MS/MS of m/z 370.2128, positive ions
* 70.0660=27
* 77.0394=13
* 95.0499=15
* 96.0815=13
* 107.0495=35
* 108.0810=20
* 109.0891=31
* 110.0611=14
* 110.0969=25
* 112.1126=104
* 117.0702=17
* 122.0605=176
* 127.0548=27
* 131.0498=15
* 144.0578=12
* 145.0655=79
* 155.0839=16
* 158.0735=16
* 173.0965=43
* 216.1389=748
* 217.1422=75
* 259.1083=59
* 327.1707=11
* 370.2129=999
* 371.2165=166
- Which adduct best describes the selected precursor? [M+H]+
- Formula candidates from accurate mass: C21H27N3O3 (+0.8 ppm), C19H29F2N3S (+1.3 ppm), C13H31N5O5S (+2.5 ppm), C21H30ClF2N (+5.5 ppm); 44 CHNOPSFCl formulas within 10 ppm
- Molecular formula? C21H27N3O3
- Which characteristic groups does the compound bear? amide; tertiary amine; benzene ring; piperidine
- Which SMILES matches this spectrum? Cc1noc(C)c1CC(=O)NC1CC2(CCN(C)CC2)Oc2ccccc21
- Instrument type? Bruker timsTOF Pro 2
- CE: stepped 20/40/60 eV
- CCS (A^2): 184.8
